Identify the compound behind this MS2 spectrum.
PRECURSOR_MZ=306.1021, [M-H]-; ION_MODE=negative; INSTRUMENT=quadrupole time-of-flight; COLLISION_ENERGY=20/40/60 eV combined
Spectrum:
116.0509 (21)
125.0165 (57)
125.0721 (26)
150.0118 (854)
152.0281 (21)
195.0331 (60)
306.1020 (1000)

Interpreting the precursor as [M-H]- gives M = 306.1021 + 1.0073, i.e. 307.1094 Da.
42 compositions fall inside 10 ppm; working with C15H18ClN3O2 (+2.0 ppm; RDBE 8).
Assigned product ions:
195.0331 C9H8ClN2O-, loss of C6H9NO
150.0118 C8H5ClN-, loss of C7H12N2O2
125.0165 C7H6Cl-, loss of C8H11N3O2
Substructure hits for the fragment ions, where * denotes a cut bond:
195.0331 *NC(=O)N1Cc2ccc(Cl)cc2C1
150.0118 *N1Cc2ccc(Cl)cc2C1
Answer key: 5-chloro-N-(1-ethyl-5-oxopyrrolidin-3-yl)-2,3-dihydro-1H-isoindole-2-carboxamide (C15H18ClN3O2); SMILES CCN1CC(NC(=O)N2Cc3ccc(Cl)cc3C2)CC1=O
